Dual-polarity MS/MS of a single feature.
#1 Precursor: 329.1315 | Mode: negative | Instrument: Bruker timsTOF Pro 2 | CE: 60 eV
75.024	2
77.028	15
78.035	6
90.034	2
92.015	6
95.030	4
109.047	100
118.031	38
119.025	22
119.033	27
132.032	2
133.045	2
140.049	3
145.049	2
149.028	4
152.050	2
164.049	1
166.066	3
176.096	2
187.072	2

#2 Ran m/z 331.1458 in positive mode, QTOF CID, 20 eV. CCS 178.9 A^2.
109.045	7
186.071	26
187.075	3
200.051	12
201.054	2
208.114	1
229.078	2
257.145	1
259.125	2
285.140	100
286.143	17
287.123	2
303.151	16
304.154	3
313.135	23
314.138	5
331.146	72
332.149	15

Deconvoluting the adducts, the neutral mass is 330.1388 from 329.1315 as [M-H]-, 330.1385 from 331.1458 as [M+H]+.
Which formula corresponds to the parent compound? C18H19FN2O3. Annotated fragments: from the [M+H]+ precursor, 313.135 C18H18FN2O2+, 303.151 C17H20FN2O2+, 285.140 C17H18FN2O+, 109.045 C7H6F+. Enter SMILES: CC(C)CN(Cc1ccccc1F)C(=O)c1cc(C(=O)O)ccn1.
